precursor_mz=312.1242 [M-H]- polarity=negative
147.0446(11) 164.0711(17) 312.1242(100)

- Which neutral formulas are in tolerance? C18H19NO4 (+0.2 ppm), C12H25Cl2N3O2 (-2.9 ppm), C11H16F5N5 (-3.5 ppm); 18 CHNOPSFCl formulas within 5 ppm
- Elemental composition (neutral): C18H19NO4
- Identify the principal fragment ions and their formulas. 164.0711 C9H10NO2-, 147.0446 C9H7O2-
- Resolved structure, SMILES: c1(CCNC(=O)c2ccccc2CCO)ccc2c(c1)OCO2
- MS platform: Orbitrap ID-X
- CE: NCE 20
